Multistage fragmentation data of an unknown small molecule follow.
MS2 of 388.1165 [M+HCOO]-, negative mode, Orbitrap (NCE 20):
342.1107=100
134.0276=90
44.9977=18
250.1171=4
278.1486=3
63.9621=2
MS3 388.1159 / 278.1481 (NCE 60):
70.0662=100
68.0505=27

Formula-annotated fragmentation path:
C13H21F3N3O5S-, minus CH2O4S gives C12H19F3N3O-
Formula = C12H20F3N3O3S
Smiles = O=C(NCC1CCN(CC(F)(F)F)C1)N1CCS(=O)(=O)CC1
